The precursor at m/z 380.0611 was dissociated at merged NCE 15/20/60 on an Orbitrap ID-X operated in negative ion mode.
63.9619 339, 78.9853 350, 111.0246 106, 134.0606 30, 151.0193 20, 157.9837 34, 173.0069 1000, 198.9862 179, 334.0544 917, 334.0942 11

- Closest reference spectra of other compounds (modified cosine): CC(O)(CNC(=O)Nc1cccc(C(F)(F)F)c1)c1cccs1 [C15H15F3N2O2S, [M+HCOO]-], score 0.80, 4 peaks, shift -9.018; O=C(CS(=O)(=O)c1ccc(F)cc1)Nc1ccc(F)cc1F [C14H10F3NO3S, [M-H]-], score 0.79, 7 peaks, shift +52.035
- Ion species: [M+HCOO]-
- neutral_monoisotopic_mass: 335.0628
- Possible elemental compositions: C16H14FNO4S (+0.4 ppm), C19H11ClFN3 (+1.0 ppm), C11H17F4NO2S2 (-2.3 ppm), C8H14Cl2F3N7 (-3.2 ppm), C10H15FN5O3PS (+3.5 ppm); 44 CHNOPSFCl formulas within 5 ppm
- What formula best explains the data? C16H14FNO4S
- Connectivity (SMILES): CC(=O)c1cccc(NC(=O)CS(=O)(=O)c2ccc(F)cc2)c1
